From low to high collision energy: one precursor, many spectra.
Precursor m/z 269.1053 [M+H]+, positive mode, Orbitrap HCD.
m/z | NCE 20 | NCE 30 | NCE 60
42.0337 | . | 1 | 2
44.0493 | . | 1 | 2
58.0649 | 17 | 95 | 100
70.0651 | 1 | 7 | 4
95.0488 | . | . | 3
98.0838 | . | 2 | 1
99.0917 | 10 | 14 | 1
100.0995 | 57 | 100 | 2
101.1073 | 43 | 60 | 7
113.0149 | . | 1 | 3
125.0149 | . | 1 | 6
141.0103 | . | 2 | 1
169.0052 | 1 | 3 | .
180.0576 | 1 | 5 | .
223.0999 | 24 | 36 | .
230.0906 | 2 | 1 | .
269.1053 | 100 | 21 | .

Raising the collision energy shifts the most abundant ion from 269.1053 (C13H18ClN2O2+) to 58.0649 (C3H8N+).
fragments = 223.0999 C12H16ClN2+, 101.1073 C5H13N2+, 100.0995 C5H12N2+, 99.0917 C5H11N2+, 58.0649 C3H8N+
formula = C13H17ClN2O2
smiles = CN1CCN(C(C(=O)O)c2cccc(Cl)c2)CC1
